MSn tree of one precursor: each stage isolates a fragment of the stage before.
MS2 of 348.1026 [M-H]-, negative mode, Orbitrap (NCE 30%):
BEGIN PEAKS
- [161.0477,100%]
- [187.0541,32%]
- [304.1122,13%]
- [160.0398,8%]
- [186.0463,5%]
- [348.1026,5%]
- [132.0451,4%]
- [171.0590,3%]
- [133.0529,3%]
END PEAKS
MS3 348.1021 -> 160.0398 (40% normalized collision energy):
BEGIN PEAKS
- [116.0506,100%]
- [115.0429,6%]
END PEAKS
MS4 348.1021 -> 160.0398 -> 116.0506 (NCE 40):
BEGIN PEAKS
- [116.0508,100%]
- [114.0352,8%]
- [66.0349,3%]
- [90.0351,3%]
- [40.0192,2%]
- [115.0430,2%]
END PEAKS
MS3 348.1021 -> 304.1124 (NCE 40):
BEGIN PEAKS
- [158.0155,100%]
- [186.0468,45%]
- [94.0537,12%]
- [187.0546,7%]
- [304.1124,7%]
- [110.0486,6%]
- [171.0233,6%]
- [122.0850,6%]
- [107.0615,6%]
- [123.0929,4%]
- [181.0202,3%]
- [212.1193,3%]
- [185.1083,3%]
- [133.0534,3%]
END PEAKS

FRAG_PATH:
C16H18N3O4S- -(CO2)-> C15H18N3O2S-
formula	C16H19N3O4S
smiles	n1(CC)nc(C)c(S(=O)(=O)N2CCc3cc(C(=O)O)ccc32)c1C
name	1-[(1-ethyl-3,5-dimethyl-1H-pyrazol-4-yl)sulfonyl]-2,3-dihydro-1H-indole-5-carboxylic acid
